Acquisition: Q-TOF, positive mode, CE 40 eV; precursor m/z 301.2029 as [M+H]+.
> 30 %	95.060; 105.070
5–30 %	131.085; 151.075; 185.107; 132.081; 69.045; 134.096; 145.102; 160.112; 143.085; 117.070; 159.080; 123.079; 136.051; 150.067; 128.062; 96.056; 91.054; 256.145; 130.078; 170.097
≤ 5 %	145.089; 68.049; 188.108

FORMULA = C17H24N4O
GROUPS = amide, tertiary amine, benzene ring, imidazole
SMILES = Cc1ccc(C(CNC(=O)C(C)n2ccnc2)N(C)C)cc1
